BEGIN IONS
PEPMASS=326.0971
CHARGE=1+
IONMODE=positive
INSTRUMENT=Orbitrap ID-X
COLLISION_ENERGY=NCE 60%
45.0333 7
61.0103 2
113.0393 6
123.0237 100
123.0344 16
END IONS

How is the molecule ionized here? [M+H]+
What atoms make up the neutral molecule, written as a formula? C14H16FN3O3S
Any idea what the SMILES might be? CCOCCSc1nnc(CNC(=O)c2ccc(F)cc2)o1
